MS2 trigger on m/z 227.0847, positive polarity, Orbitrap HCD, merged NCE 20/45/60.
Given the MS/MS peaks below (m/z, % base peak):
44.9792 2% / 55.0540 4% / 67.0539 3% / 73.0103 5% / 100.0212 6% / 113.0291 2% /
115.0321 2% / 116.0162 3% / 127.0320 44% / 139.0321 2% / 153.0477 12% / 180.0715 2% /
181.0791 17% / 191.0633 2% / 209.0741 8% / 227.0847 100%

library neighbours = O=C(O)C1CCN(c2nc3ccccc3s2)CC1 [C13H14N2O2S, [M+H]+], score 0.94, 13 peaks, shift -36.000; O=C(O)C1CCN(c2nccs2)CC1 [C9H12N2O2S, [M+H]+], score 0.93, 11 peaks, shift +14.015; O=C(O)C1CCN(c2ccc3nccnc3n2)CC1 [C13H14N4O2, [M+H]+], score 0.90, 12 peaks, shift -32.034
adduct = [M+H]+
formula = C10H14N2O2S
neutral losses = H2O (water) to 209.0741; CH2O2 (formic acid (or H2O + CO)) to 181.0791
smiles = Cc1csc(N2CCC(C(=O)O)CC2)n1
name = 1-(4-methyl-1,3-thiazol-2-yl)piperidine-4-carboxylic acid
